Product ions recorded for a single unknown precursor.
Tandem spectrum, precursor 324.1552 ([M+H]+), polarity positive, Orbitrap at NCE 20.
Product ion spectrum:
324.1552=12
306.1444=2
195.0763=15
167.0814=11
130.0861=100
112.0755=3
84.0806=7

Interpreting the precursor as [M+H]+ gives M = 324.1552 - 1.0073, i.e. 323.1479 Da.
Neutral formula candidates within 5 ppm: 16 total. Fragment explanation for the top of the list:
C13H23F2N3O2S +0.1 ppm, 100%
C15H21N3O5 -0.6 ppm, 100%
C14H27FNO2PS -1.5 ppm, 92%
C10H22ClN7O3 +2.0 ppm, 82%
C9H22N7O4P +2.6 ppm, 89%
Coverage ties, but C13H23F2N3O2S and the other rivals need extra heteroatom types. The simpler C15H21N3O5 is right (-0.6 ppm; RDBE 7).
Annotated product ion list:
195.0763 C9H11N2O3+, loss of C6H11NO2
167.0814 C8H11N2O2+, loss of C7H11NO3
130.0861 C6H12NO2+, loss of C9H10N2O3
112.0755 C6H10NO+, loss of C9H12N2O4
84.0806 C5H10N+, loss of C10H12N2O5
Structural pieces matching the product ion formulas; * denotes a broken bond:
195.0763 *C(=O)C1CCC2(CC1)NC(=O)NC2=O
167.0814 *C1CCC2(CC1)NC(=O)NC2=O
130.0861 *N1CCC(C)(C(=O)O)C1
84.0806 *N1CCC(*)(C)C1
Compound: CC1(C(=O)O)CCN(C(=O)C2CCC3(CC2)NC(=O)NC3=O)C1; Formula: C15H21N3O5
